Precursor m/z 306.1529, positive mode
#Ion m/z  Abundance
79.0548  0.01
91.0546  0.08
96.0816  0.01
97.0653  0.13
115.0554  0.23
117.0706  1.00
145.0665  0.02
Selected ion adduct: [M+H]+. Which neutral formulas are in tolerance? C15H17F2N5 (+1.4 ppm), C17H23NO2S (+2.2 ppm), C10H23F3N3O2P (-7.8 ppm), C11H23ClF3N3O (-8.4 ppm); 23 CHNOPSFCl formulas within 10 ppm. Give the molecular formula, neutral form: C17H23NO2S. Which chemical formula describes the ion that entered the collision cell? C17H24NO2S+. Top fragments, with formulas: 117.0706 C9H9+; 115.0554 C9H7+; 97.0653 C6H9O+; 91.0546 C7H7+. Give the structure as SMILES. CSC1(CNC(=O)C2(c3ccccc3)CC2)CCOCC1. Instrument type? Bruker timsTOF Pro 2. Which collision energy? 40 eV. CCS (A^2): 171.9.
